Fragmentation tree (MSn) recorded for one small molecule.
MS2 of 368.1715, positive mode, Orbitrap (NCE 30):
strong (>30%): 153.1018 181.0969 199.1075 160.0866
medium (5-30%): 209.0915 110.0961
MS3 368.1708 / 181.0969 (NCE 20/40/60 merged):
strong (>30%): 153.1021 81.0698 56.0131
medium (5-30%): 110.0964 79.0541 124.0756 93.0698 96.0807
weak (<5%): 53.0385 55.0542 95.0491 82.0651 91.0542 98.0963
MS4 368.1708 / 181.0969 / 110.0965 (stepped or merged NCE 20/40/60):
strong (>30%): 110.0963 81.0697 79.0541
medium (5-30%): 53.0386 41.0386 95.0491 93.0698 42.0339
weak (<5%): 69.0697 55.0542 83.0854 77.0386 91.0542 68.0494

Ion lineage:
C19H22N5O3+, minus C10H9N3O gives C9H13N2O2+, minus C2HNO2 gives C7H12N+
ADDUCT: [M+H]+
FORMULA: C19H21N5O3
SMILES: O=C(CN1C(=O)NC2(CCCCC2)C1=O)Nc1cccc(-c2cn[nH]c2)c1
